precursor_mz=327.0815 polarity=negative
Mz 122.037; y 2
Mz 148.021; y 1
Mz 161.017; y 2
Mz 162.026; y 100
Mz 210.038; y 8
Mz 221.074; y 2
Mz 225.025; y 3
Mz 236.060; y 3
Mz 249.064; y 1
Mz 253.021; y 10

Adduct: [M-H]-
Candidate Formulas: C17H16N2O3S (+1.9 ppm), C15H21O4PS (-3.2 ppm), C17H16F4S (-6.4 ppm), C7H17ClF4N6S (+8.4 ppm), C14H18Cl2N4O (+9.2 ppm); 78 CHNOPSFCl formulas within 10 ppm
Formula: C17H16N2O3S
Fragments: 162.026 C8H6N2S-
Smiles: COc1cc(OC)cc(C(=O)Nc2nc3ccc(C)cc3s2)c1
Name: 3,5-dimethoxy-N-(6-methyl-1,3-benzothiazol-2-yl)benzamide
Instrument: Bruker timsTOF Pro 2
Collision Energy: 60 eV
Ccs: 184.9
